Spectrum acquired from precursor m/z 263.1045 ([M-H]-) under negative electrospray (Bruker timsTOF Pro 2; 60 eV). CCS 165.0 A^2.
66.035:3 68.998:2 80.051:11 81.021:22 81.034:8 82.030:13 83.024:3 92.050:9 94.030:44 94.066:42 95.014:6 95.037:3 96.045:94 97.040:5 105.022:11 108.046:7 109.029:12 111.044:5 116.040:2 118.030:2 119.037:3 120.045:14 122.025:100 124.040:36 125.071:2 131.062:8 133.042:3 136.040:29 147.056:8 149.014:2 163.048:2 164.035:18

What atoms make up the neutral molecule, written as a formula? C13H16N2O4. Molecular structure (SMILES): Cc1cc(O)cc(=O)n1CC(=O)NC1C2COCC21.
